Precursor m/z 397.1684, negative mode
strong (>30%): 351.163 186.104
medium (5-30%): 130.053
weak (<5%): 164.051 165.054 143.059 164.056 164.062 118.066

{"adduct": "[M+HCOO]-", "candidate_formulas": "C20H21FN4O (+0.7 ppm), C12H25FN6O3S (+2.6 ppm), C14H26ClFN4O3 (+7.0 ppm), C14H25F5O4 (+8.2 ppm), C11H24F4N4O4 (-9.0 ppm); 53 CHNOPSFCl formulas within 10 ppm", "formula": "C20H21FN4O", "fragments": "351.163 C20H20FN4O-, 186.104 C11H12N3-", "neutral_losses": "CH2O2 (formic acid from the adduct) to 351.163", "smiles": "Fc1ccc(C(C)NC(=O)Nc2c(C)nn(-c3ccccc3)c2C)cc1", "instrument": "Bruker timsTOF Pro 2", "collision_energy": "stepped 20/40/60 eV", "ccs": "203.6"}
